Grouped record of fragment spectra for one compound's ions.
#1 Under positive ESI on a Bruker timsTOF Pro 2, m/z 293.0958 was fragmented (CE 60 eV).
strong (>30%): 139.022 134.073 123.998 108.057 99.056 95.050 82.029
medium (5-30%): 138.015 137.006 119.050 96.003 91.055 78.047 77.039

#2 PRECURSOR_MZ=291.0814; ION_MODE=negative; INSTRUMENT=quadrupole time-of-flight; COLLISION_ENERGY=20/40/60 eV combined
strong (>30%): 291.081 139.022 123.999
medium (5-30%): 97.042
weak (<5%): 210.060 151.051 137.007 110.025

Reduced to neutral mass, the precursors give 292.0885 from 293.0958 as [M+H]+; 292.0887 from 291.0814 as [M-H]-.
Q: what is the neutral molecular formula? C14H16N2O3S
MS2 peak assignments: from the [M-H]- precursor, 210.060 C10H12NO2S-; 151.051 C7H7N2O2-; 139.022 C7H7OS-; 123.999 C6H4OS-; 97.042 C4H5N2O-
Putative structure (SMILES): COc1ccc(SC(C)C(=O)Nc2cc(C)no2)cc1
